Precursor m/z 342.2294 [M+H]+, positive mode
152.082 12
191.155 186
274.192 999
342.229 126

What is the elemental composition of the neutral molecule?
C19H27N5O
Q: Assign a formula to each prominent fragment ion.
274.192 C16H24N3O+, 191.155 C12H19N2+
Structure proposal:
CC(Cn1ccnc1)NC(=O)N1CCN(Cc2ccccc2)CC1C
What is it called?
(2R)-4-benzyl-N-[1-(1H-imidazol-1-yl)propan-2-yl]-2-methylpiperazine-1-carboxamide
Which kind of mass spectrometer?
Bruker timsTOF Pro 2
Energy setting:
20 eV
CCS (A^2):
177.2
